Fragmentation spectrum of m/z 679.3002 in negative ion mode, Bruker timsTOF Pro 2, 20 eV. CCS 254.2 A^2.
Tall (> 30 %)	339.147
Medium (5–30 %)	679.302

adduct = [2M-H]-
formula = C18H20N4O3
